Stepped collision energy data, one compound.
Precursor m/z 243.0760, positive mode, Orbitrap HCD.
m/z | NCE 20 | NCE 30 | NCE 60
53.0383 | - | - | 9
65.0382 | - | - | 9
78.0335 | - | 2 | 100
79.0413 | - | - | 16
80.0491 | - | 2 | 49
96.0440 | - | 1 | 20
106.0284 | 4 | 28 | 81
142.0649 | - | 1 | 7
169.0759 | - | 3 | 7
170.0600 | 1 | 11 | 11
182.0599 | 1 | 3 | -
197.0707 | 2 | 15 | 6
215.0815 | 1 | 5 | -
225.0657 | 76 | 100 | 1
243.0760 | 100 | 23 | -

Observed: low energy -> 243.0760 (C13H11N2O3+) base peak; high energy -> 78.0335 (C5H4N+) base peak.
What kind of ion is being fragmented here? [M+H]+
Label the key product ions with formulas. 225.0657 C13H9N2O2+; 197.0707 C12H9N2O+; 106.0284 C6H4NO+; 80.0491 C5H6N+; 79.0413 C5H5N+; 78.0335 C5H4N+
Identify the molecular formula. C13H10N2O3
Top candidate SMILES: O=C(O)c1cccc(NC(=O)c2cccnc2)c1
What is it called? 3-[(pyridin-3-ylcarbonyl)amino]benzoic acid
